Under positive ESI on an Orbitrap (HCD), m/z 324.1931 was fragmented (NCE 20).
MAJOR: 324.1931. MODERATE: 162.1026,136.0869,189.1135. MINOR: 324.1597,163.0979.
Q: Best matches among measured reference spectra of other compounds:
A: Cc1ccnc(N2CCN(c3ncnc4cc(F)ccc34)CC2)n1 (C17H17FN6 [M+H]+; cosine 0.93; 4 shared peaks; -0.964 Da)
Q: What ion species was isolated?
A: [M+H]+
Q: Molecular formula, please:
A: C17H21N7
Q: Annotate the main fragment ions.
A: 189.1135 C10H13N4+, 162.1026 C9H12N3+, 136.0869 C7H10N3+
Q: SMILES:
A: Cc1cc(N2CCN(c3ncncc3C)CC2)n2nc(C)cc2n1
